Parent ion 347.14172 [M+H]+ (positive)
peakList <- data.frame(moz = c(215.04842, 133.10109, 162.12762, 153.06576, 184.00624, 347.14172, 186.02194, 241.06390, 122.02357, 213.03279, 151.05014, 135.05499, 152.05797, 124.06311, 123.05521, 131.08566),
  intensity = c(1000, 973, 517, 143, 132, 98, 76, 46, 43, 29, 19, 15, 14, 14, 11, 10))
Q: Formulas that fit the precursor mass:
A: C19H15FN6 (+0.6 ppm), C18H22N2O3S (-1.9 ppm), C11H25ClFN4O3P (+2.2 ppm), C11H19FN8O2S (+2.5 ppm), C11H22N8OS2 (-3.9 ppm); 42 CHNOPSFCl formulas within 5 ppm
Q: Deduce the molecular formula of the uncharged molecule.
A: C18H22N2O3S
Q: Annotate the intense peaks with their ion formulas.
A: 241.06390 C10H13N2O3S+, 215.04842 C8H11N2O3S+, 186.02194 C7H8NO3S+, 184.00624 C7H6NO3S+, 162.12762 C11H16N+, 133.10109 C10H13+
Q: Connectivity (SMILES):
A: c1(C)ccc(C)c(C(C)N(C)C(=O)c2ccc(S(C)(=O)=O)nc2)c1
Q: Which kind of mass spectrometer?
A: Orbitrap ID-X
Q: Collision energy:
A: NCE 30
